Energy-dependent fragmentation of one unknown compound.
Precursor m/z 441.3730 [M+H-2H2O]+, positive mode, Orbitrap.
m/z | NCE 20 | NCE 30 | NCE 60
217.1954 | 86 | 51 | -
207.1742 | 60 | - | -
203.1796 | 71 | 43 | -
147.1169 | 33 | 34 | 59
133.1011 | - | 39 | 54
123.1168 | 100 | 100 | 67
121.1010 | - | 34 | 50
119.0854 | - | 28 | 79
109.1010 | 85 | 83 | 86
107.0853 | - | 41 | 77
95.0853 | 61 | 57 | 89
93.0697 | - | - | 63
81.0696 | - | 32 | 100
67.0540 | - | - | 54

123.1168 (C9H15+) dominates at low energy and 81.0696 (C6H9+) at high energy.
Question: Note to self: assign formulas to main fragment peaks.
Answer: 217.1954 C16H25+; 207.1742 C14H23O+; 203.1796 C15H23+; 147.1169 C11H15+; 133.1011 C10H13+; 123.1168 C9H15+; 121.1010 C9H13+; 119.0854 C9H11+
Question: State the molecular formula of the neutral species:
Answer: C30H52O4
Question: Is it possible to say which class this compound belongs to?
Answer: Triterpenoids
Question: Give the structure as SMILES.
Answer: C1CC(O)C(C)(C)C2C(O)CC3(C)C(CC(O)C4C(C(C)(O)CCC=C(C)C)CCC43C)C12C
Question: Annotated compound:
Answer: Protopanaxatriol
